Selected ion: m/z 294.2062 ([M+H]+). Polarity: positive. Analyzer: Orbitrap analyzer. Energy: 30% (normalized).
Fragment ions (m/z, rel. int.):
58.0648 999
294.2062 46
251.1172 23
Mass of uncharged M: 293.1991
Possible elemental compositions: C17H27NO3 (-0.6 ppm), C12H28ClN5O (+2.3 ppm), C10H27N7OS (-2.9 ppm), C14H28FNO4 (-4.5 ppm), C10H24FN7O2 (+4.7 ppm); 7 CHNOPSFCl formulas within 5 ppm
Molecular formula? C17H27NO3
Degrees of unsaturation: 5
Functional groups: lactone; tertiary amine; epoxide
Can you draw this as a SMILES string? CC1=CCCC2(C)OC2C2OC(=O)C(CN(C)C)C2CC1
Title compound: DMAPT
